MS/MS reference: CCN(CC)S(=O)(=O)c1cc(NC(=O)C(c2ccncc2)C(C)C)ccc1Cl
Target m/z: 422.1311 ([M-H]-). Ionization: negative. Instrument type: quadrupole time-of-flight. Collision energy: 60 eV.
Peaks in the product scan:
|mz|int|
|:-:|:-:|
|118.066|1.000|
|134.098|0.221|
|116.051|0.069|
